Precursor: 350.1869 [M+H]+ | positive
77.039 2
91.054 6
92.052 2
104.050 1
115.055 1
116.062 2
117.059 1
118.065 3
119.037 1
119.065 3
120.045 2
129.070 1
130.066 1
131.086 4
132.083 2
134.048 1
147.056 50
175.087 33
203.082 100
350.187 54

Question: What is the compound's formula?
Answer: C21H23N3O2
Question: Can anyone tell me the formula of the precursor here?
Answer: C21H24N3O2+
Question: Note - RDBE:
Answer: 12
Question: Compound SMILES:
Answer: O=C(c1cccc(N2CCCNC2=O)c1)N1CCc2ccccc2CC1
Question: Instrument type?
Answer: Bruker timsTOF Pro 2
Question: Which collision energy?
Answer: stepped 20/40/60 eV
Question: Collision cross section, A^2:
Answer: 182.0
